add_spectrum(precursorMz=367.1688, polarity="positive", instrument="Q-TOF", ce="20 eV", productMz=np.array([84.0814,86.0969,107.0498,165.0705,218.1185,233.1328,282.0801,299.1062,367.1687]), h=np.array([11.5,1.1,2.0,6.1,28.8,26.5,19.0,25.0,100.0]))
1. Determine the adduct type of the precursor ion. [M+H]+
2. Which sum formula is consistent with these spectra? C18H26N2O4S
3. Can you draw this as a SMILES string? C1(S(=O)(=O)NC2CCCC2)CCCN(C(=O)Cc2ccc(O)cc2)C1
4. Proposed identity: N-cyclopentyl-1-[2-(4-hydroxyphenyl)acetyl]piperidine-3-sulfonamide
